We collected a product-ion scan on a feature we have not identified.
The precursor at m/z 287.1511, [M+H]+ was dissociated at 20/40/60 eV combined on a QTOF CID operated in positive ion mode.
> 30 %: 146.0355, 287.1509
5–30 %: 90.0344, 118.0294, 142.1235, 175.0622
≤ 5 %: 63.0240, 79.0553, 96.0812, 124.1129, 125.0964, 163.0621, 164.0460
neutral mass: 286.1430
precursor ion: C15H19N4O2+
fragments: 175.0622 C8H7N4O+; 146.0355 C7H4N3O+; 90.0344 C6H4N+
formula: C15H18N4O2
rdbe: 9
groups: amide; benzene ring; piperidine
smiles: O=C(c1cccc2nn[nH]c12)N1CCC2OCCCC2C1
